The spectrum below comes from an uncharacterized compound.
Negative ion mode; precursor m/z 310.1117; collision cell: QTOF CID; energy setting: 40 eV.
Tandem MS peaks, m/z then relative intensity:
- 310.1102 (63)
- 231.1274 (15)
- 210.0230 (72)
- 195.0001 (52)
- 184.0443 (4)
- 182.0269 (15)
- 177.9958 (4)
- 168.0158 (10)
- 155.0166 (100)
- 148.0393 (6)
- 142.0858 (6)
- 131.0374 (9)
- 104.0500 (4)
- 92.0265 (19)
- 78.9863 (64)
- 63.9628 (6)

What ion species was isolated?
[M-H]-
Monoisotopic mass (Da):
311.1191
Write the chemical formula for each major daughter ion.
210.0230 C9H8NO3S-; 155.0166 C7H7O2S-; 78.9863 CH3O2S-
Name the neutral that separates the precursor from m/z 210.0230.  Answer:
C6H12O
What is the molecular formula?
C15H21NO4S
Substructure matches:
amide, benzene ring
In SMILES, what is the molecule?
CC1(C(=O)NCc2cccc(S(C)(=O)=O)c2)CCOCC1
